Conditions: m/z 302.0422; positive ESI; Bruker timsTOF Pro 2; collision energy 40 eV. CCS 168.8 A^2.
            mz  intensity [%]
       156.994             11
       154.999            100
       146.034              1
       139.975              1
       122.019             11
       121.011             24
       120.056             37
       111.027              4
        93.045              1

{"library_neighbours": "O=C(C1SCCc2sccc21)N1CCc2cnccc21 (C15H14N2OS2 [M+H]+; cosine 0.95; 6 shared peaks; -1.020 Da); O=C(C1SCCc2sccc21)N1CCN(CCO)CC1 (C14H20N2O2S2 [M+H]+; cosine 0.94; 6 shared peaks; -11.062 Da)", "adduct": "[M+H]+", "candidate_formulas": "C14H11N3OS2 (+1.9 ppm), C8H13FNO8P (-4.5 ppm), C9H13ClFNO7 (-5.1 ppm), C8H16ClN3O3S2 (+9.2 ppm), C7H16N3O4PS2 (+9.8 ppm); 62 CHNOPSFCl formulas within 10 ppm", "formula": "C14H11N3OS2", "rdbe": "11", "groups": "amide; nitrile; thioether; pyridine; thiophene", "smiles": "N#Cc1cnccc1NC(=O)C1SCCc2sccc21"}
